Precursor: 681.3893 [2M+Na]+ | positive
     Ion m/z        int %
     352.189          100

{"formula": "C20H27NO3", "instrument": "Bruker timsTOF Pro 2", "collision_energy": "40 eV", "ccs": "275.4"}
